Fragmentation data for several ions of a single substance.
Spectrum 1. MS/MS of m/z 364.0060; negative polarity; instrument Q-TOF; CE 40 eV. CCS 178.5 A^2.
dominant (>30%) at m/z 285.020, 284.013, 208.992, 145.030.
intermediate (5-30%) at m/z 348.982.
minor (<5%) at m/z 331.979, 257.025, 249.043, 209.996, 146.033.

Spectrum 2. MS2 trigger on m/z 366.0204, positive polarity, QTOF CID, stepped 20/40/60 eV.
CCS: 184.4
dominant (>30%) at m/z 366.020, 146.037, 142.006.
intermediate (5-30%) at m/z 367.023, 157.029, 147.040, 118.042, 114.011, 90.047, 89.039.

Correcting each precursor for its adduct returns 365.0133 from 364.0060 as [M-H]-, 365.0131 from 366.0204 as [M+H]+.
Molecular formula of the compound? C16H12ClNO5S
Formula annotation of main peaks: from the [M+H]+ precursor, 142.006 C6H5ClNO+; 114.011 C5H5ClN+; 90.047 C7H6+; 89.039 C7H5+
Annotated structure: c1cc2oc(=O)ccc2cc1S(=O)(=O)Nc1cc(Cl)ccc1OC
